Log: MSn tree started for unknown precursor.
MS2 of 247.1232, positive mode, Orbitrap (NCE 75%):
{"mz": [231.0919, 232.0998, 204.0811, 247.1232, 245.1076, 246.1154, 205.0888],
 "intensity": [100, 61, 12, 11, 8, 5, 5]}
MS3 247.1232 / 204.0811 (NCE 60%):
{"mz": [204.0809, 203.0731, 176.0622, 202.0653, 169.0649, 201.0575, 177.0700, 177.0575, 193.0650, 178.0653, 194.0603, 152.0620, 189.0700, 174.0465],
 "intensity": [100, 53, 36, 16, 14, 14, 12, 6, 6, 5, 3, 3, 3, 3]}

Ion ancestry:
C17H15N2+, minus C2H5N gives C15H10N+
- Adduct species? [M+H]+
- Suggest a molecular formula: C17H14N2
- Identify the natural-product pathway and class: Alkaloids > Tryptophan alkaloids
- Structure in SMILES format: Cc1c2ccncc2c(C)c2c1[nH]c1ccccc12
- Best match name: ellipticine
- Organisms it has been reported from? Ochrosia elliptica, Neisosperma acuminatum, Strychnos dinklagei, Ochrosia moorei and 10 more
